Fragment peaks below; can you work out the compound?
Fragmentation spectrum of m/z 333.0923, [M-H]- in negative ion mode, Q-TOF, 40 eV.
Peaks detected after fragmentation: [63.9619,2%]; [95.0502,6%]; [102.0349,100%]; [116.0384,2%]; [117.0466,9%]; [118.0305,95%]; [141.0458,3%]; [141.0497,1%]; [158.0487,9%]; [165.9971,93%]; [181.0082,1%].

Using [M-H]-, the arithmetic 333.0923 + 1.0073 gives 334.0996 Da for M.
Of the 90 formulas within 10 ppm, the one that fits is C16H18N2O4S (+2.5 ppm, RDBE 9).
Product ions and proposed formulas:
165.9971 C7H4NO2S-, loss of C9H13NO2
118.0305 C7H4NO-, loss of C9H13NO3S
102.0349 C7H4N-, loss of C9H13NO4S
95.0502 C6H7O-, loss of C10H10N2O3S
Observed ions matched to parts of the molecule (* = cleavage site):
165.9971 *S(=O)(=O)c1ccc(C#N)cc1
102.0349 *c1ccc(C#N)cc1
95.0502 *c1ccc(CC)o1
Answer: 4-cyano-N-[1-(5-ethylfuran-2-yl)-2-methoxyethyl]benzene-1-sulfonamide; C16H18N2O4S; C(#N)c1ccc(S(=O)(=O)NC(COC)c2ccc(CC)o2)cc1
